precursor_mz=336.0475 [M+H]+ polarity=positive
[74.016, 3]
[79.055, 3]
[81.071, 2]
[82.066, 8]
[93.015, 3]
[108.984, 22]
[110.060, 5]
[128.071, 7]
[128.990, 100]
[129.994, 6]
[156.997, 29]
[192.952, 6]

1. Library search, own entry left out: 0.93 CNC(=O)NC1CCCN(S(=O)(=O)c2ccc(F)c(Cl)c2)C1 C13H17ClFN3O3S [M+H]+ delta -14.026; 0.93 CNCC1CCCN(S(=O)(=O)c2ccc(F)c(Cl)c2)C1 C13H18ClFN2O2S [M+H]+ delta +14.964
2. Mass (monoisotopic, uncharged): 335.0394
3. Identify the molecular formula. C13H15ClFNO4S
4. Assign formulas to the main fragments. 192.952 C6H3ClFO2S+; 128.990 C6H3ClF+; 128.071 C6H10NO2+; 108.984 C6H2Cl+; 82.066 C5H8N+
5. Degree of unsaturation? 6
6. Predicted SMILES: Clc1cccc(S(=O)(=O)N2CC(C(=O)O)CCC2C)c1F
7. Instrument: Bruker timsTOF Pro 2
8. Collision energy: 60 eV
9. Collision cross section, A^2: 163.4
